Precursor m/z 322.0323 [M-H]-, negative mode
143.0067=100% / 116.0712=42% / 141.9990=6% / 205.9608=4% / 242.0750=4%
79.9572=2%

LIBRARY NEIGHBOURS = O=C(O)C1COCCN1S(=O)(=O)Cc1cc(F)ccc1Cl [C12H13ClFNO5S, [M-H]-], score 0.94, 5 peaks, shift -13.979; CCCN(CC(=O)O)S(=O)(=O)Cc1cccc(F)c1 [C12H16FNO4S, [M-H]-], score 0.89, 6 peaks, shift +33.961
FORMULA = C12H15ClFNO4S
FRAGMENTS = 205.9608 C7H4ClFO2S-, 143.0067 C7H5ClF-, 116.0712 C5H10NO2-
SMILES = CCCN(CC(=O)O)S(=O)(=O)Cc1cc(F)ccc1Cl
INSTRUMENT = Bruker timsTOF Pro 2
COLLISION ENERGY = 40 eV
CCS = 244.2
